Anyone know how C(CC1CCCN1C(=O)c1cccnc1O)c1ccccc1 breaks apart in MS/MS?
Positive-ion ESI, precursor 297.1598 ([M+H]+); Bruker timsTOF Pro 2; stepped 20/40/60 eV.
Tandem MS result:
MZ = [122.024, 297.160, 94.029, 91.054, 176.144, 117.070, 151.051, 121.040, 279.150, 139.051, 115.054, 159.117, 66.034, 131.086];
I = [100, 56, 27, 24, 18, 18, 14, 8, 6, 5, 4, 3, 3, 2];
assignment = ["C6H4NO2+", "C18H21N2O2+", "C5H4NO+", "C7H7+", "C12H18N+", "C9H9+", "C7H7N2O2+", "C6H5N2O+", "C18H19N2O+", "C6H7N2O2+", "C9H7+", "C12H15+", "C4H4N+", "C10H11+"]
Ion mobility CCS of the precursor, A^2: 165.0
